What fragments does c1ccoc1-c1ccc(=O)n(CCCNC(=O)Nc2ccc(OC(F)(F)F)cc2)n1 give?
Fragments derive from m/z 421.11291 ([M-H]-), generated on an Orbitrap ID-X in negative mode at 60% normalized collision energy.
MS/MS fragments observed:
68.99509 (2), 79.01823 (4), 84.98999 (100), 105.03390 (3), 107.03699 (2), 110.04046 (9), 161.03468 (19), 176.03183 (30)
